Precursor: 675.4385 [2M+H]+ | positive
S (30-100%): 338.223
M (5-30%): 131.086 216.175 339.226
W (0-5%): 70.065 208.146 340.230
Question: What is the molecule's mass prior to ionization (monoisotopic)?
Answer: 337.2154
Question: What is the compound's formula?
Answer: C21H27N3O
Question: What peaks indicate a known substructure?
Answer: 70.065 = pyrrolinium (proline/pyrrolidine immonium)
Question: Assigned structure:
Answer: Cn1cc(CC(=O)N2CCCC2CC2CCCc3ccccc32)cn1
Question: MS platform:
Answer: Bruker timsTOF Pro 2
Question: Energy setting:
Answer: stepped 20/40/60 eV
Question: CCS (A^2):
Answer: 260.2
